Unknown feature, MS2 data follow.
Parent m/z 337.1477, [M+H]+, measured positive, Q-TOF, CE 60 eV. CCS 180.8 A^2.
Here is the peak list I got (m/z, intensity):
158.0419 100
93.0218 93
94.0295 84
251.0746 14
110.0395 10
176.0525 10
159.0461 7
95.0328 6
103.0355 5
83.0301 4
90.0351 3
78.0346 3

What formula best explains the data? C16H18F2N4O2
Structure, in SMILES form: CC(C1CC1)n1cc(NC(=O)c2cccc(OCC(F)F)n2)cn1
Compound: N-[1-(1-cyclopropylethyl)-1H-pyrazol-4-yl]-6-(2,2-difluoroethoxy)pyridine-2-carboxamide
